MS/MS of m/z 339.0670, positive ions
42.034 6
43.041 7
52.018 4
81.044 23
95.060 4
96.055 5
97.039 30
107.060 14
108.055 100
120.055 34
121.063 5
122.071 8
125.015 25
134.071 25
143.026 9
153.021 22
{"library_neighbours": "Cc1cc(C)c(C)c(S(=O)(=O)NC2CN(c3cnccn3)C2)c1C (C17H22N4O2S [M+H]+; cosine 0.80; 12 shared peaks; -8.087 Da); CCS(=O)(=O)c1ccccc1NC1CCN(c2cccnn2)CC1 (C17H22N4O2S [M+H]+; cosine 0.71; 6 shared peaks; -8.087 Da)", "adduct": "[M+H]+", "candidate_formulas": "C12H11FN6O3S (0.0 ppm), C14H14F4O3S (-0.8 ppm), C14H15ClN4O2S (-2.1 ppm); 59 CHNOPSFCl formulas within 5 ppm", "formula": "C14H15ClN4O2S", "precursor_ion": "C14H16ClN4O2S+", "fragments": "125.015 C7H6Cl+, 120.055 C6H6N3+, 108.055 C5H6N3+", "diagnostic_ions": "125.015 = chlorobenzyl", "groups": "sulfonamide, benzene ring, aryl chloride", "smiles": "Cc1ccc(S(=O)(=O)NC2CN(c3cnccn3)C2)cc1Cl", "instrument": "Orbitrap ID-X", "collision_energy": "NCE 60"}
